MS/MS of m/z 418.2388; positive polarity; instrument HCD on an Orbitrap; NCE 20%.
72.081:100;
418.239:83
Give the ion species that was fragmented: [M+H]+. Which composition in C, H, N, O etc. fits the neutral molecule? C27H31NO3. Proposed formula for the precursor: C27H32NO3+. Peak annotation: 72.081 C4H10N+. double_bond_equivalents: 13. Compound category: Phenylpropanoids and polyketides / Stilbenes. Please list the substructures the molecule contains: phenol, alcohol, tertiary amine, benzene ring. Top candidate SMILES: CN(C)CCOc1ccc(C(=C(CCCO)c2ccccc2)c2ccc(O)cc2)cc1.
